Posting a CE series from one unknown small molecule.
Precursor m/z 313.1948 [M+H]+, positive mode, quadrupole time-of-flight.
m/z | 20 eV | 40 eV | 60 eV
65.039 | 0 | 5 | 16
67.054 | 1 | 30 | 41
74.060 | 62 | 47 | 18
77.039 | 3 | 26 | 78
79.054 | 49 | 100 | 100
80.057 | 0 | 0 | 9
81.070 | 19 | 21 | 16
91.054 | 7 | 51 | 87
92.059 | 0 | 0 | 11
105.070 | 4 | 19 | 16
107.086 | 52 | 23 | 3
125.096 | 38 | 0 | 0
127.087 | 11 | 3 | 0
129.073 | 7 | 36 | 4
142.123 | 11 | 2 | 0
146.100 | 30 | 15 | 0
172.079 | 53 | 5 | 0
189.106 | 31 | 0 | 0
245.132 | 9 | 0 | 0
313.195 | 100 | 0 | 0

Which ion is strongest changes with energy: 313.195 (C16H29N2O2S+) at the low end, 79.054 (C6H7+) at the high end.
{"formula": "C16H28N2O2S", "smiles": "CCSC1CCC(NC(=O)NC2CCOC(C3CC3)C2)C1"}
